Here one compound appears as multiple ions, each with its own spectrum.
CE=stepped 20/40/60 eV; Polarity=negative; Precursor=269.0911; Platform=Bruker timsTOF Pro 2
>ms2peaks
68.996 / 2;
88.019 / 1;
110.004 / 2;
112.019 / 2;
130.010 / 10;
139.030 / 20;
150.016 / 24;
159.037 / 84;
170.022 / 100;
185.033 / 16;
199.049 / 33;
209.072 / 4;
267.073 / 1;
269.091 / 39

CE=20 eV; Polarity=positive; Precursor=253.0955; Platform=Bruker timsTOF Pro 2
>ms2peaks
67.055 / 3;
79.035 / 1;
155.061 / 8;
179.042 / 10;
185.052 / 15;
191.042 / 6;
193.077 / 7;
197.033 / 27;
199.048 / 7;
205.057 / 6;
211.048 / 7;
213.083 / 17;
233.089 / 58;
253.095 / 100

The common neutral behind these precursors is 270.0984 from 269.0911 as [M-H]-, 270.0988 from 253.0955 as [M+H-H2O]+.
Q: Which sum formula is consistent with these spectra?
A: C13H13F3N2O
Q: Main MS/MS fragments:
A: from the [M-H]- precursor, 199.049 C9H6F3N2-; 170.022 C8H3F3N-; 159.037 C9H4FN2-; 150.016 C8H2F2N-; 139.030 C9H3N2-
Q: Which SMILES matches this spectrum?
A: N#Cc1ccc(C(F)(F)F)c(NCC(O)C2CC2)c1
